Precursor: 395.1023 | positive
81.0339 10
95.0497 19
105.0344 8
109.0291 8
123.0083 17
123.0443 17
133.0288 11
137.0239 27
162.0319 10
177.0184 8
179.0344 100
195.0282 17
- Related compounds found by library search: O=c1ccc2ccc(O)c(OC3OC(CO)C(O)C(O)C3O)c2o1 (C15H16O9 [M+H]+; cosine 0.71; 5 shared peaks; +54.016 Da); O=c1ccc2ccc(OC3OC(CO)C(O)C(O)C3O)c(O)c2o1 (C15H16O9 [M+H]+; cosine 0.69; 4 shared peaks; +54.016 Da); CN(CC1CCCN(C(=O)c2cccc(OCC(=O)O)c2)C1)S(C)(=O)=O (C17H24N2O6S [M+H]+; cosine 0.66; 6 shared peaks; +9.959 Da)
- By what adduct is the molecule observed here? [M+H]+
- Formula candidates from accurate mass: C16H15F5N2O4 (-0.4 ppm), C16H18N4O6S (+0.8 ppm), C15H20ClFN2O7 (+1.8 ppm), C14H20FN2O8P (+2.3 ppm), C14H23ClF3O5P (+6.7 ppm); 190 CHNOPSFCl formulas within 10 ppm
- What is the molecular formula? C16H18N4O6S
- Best-matching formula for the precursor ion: C16H19N4O6S+
- SMILES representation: Cn1cnnc1C1CCCN1S(=O)(=O)c1cc2c(c(C(=O)O)c1)OCCO2
- What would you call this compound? 7-{[2-(4-methyl-4H-1,2,4-triazol-3-yl)pyrrolidin-1-yl]sulfonyl}-2,3-dihydro-1,4-benzodioxine-5-carboxylic acid
- Instrument: Bruker timsTOF Pro 2
- Collision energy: 60 eV
- CCS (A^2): 183.4
